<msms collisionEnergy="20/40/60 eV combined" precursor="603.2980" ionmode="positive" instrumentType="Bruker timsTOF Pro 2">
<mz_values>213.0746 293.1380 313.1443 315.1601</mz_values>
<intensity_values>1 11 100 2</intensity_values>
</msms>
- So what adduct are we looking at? [2M+Na]+
- What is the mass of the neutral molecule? 290.1543
- Which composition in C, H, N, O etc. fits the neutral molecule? C15H19FN4O
- Which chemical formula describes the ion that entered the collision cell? C30H38F2N8NaO2+
- Present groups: amide, primary amine, pyridine, imidazole
- Molecular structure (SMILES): NCc1ccc2nc(C(=O)NC3CCCCC3F)cn2c1
